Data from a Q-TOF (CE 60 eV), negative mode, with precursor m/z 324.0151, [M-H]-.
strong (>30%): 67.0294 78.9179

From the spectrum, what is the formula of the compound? C13H13BrFN3O
Fragmentation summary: 78.9179 Br-, 67.0294 C3H3N2-
Inferred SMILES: c1ccn(CCC(=O)Nc2cc(Br)c(F)cc2C)n1
